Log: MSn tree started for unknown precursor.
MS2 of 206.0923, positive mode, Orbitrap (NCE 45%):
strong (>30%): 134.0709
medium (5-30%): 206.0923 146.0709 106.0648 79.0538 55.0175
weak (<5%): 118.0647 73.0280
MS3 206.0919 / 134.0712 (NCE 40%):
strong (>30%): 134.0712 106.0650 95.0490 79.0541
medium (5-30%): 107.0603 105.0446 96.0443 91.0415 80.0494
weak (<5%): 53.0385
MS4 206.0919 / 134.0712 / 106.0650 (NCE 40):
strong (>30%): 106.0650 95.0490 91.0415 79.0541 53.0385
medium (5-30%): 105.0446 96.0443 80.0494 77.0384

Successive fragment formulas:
C10H12N3O2+, minus C3H4O2 gives C7H8N3+, minus N2 gives C7H8N+
Which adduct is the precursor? [M+H]+. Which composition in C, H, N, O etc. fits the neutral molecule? C10H11N3O2. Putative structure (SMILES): Cc1cnc2nn(CCC(=O)O)cc2c1.
